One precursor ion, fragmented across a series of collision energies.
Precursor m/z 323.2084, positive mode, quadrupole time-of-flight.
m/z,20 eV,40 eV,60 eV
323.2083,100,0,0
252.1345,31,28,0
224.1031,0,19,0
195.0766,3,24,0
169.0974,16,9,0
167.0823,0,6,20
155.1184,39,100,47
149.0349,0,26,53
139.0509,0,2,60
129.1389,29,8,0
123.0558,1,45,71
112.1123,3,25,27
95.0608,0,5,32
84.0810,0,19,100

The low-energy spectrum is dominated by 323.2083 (C16H27N4O3+), the high-energy spectrum by 84.0810 (C5H10N+).
Question: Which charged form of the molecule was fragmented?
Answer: [M+H]+
Question: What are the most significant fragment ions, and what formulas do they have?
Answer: 252.1345 C12H18N3O3+, 224.1031 C10H14N3O3+, 195.0766 C9H11N2O3+, 169.0974 C8H13N2O2+, 167.0823 C8H11N2O2+, 155.1184 C8H15N2O+, 149.0349 C7H5N2O2+, 139.0509 C6H7N2O2+
Question: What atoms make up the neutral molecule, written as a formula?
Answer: C16H26N4O3
Question: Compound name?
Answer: ethyl 1-methyl-4-({[3-(pyrrolidin-1-yl)propyl]carbamoyl}amino)-1H-pyrrole-2-carboxylate
Question: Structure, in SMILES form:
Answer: CCOC(=O)c1cc(NC(=O)NCCCN2CCCC2)cn1C
